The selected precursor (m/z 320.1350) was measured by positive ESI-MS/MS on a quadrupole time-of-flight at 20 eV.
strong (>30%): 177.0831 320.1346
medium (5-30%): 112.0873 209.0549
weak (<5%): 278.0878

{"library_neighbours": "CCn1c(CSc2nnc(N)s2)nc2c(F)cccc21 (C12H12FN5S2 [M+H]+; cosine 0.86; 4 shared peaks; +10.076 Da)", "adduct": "[M+H]+", "formula": "C15H18FN5S", "fragments": "209.0549 C10H10FN2S+, 177.0831 C10H10FN2+, 112.0873 C5H10N3+", "smiles": "CCn1c(CSc2nncn2C(C)C)nc2c(F)cccc21"}
